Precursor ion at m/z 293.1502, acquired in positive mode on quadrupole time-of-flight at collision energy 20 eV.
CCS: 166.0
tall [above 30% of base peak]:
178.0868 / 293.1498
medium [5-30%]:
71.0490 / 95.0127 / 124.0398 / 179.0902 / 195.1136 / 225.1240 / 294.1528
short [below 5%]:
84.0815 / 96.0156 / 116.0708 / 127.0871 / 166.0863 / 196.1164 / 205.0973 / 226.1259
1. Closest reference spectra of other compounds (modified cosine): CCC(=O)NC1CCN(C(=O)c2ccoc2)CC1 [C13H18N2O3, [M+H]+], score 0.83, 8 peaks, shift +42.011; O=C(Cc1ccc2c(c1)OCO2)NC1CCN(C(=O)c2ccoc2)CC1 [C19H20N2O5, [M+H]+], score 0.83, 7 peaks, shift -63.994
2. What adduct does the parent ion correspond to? [M+H]+
3. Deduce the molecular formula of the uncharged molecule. C15H20N2O4
4. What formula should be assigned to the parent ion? C15H21N2O4+
5. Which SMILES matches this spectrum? C1CCOC1C(=O)NC1CCN(C(=O)c2ccco2)CC1
